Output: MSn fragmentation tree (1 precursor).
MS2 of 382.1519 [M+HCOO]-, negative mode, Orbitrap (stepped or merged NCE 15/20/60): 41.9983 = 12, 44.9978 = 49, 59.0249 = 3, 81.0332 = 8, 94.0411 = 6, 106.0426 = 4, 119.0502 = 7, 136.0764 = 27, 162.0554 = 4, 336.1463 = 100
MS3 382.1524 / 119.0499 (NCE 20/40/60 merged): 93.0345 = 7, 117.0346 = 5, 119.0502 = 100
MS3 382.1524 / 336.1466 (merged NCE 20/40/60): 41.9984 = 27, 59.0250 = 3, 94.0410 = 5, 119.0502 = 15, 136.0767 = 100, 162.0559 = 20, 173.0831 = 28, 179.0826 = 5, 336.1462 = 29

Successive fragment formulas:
C19H20N5O4-, minus C11H13N5O3 gives C8H7O-
C19H20N5O4-, minus CH2O2 gives C18H18N5O2-
FORMULA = C18H19N5O2
SMILES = O=C(NCCc1ccc(O)cc1)Nc1ccn(Cc2ccccn2)n1
